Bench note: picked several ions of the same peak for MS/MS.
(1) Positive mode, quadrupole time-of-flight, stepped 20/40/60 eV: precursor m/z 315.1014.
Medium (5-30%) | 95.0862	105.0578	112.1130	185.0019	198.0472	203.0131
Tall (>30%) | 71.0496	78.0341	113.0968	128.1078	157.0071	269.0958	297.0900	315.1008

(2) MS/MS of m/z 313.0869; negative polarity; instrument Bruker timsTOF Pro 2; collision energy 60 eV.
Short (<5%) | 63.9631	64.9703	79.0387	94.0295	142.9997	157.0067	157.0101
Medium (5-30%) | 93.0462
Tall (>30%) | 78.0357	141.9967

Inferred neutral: 314.0941 from 315.1014 as [M+H]+; 314.0942 from 313.0869 as [M-H]-
FORMULA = C13H18N2O5S
FRAGMENTS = from the [M+H]+ precursor, 297.0900 C13H17N2O4S+; 269.0958 C12H17N2O3S+; 113.0968 C7H13O+; 78.0341 C5H4N+; 71.0496 C4H7O+
SMILES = CCC(NS(=O)(=O)c1ccc(C(=O)O)nc1)C1CCCO1
